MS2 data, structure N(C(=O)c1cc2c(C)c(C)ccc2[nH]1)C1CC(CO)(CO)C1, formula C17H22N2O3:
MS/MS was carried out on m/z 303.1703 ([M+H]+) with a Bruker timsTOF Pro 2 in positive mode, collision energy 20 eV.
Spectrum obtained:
303.170	21
190.087	6
189.102	13
172.076	100
146.097	14
114.092	15
97.065	13
96.081	7
CCS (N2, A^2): 178.7
